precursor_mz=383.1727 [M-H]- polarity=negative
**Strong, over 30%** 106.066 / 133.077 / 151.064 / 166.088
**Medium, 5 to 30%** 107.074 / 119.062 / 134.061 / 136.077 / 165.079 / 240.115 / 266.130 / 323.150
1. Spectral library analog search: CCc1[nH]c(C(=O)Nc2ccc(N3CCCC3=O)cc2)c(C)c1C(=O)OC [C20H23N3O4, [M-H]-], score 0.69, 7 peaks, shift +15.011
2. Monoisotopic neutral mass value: 384.1798
3. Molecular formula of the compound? C20H24N4O4
4. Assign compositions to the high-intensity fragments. 240.115 C14H14N3O-; 166.088 C9H12NO2-; 136.077 C8H10NO-; 134.061 C8H8NO-; 133.077 C8H9N2-; 119.062 C7H7N2-; 107.074 C7H9N-; 106.066 C7H8N-
5. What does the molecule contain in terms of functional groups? ester; amide; methoxy; urea; benzene ring
6. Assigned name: methyl 2-ethyl-4-methyl-5-{[3-(2-oxo-1,3-diazinan-1-yl)phenyl]carbamoyl}-1H-pyrrole-3-carboxylate
7. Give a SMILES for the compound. N(C(=O)c1[nH]c(CC)c(C(=O)OC)c1C)c1cccc(N2CCCNC2=O)c1
8. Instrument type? Bruker timsTOF Pro 2
9. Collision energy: 60 eV
10. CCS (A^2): 206.8
